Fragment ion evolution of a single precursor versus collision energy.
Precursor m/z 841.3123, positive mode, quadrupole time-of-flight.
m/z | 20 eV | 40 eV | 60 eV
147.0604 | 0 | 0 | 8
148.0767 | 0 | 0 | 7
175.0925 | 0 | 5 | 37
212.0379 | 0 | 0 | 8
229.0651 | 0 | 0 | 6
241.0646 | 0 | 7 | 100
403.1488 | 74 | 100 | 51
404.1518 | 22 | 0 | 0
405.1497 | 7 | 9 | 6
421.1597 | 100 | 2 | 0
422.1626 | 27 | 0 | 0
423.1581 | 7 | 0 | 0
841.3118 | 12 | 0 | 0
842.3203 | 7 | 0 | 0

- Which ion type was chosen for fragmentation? [2M+H]+
- Major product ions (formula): 403.1488 C21H24FN2O3S+
- Based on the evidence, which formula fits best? C21H25FN2O4S
- Give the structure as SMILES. CN(C)C(=O)c1cccc(S(=O)(=O)N2CCC(O)(Cc3cccc(F)c3)CC2)c1
